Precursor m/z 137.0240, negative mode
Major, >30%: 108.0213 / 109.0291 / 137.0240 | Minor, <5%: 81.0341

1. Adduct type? [M-H]-
2. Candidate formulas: C5H8F2S (-1.5 ppm), C7H6O3 (-3.0 ppm)
3. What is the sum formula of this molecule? C7H6O3
4. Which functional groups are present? aldehyde; phenol; benzene ring
5. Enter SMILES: c1cc(O)c(C=O)cc1O
6. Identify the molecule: 2,5-Dihydroxybenzaldehyde
7. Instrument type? Orbitrap ID-X
8. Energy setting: NCE 20
